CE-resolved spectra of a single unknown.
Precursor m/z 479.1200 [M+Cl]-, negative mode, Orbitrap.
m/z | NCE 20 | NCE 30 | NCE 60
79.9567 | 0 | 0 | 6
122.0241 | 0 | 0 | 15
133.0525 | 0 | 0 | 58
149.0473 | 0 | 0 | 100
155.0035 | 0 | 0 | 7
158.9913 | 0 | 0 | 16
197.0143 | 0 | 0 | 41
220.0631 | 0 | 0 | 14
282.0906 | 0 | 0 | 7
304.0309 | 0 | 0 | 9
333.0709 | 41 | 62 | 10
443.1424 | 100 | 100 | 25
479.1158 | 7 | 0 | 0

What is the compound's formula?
C18H28N4O5S2
Give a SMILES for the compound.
N1(S(=O)(=O)N2CCCCCC2)CCN(S(=O)(=O)c2ccc(NC(C)=O)cc2)CC1
